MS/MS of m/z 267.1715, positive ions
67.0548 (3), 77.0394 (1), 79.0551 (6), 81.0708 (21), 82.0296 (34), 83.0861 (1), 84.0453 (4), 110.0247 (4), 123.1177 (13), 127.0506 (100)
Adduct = [M+H]+
Candidate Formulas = C12H27O4P (-1.8 ppm), C7H22N8OS (+1.9 ppm), C14H22N2O3 (+4.4 ppm), C9H23ClN6O (+7.7 ppm), C11H26N2O3S (-8.2 ppm); 12 CHNOPSFCl formulas within 10 ppm
Formula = C14H22N2O3
Smiles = Cc1cc(C(=O)NC(C)(CO)C2CCCCC2)on1
Instrument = Bruker timsTOF Pro 2
Collision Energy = 20/40/60 eV combined
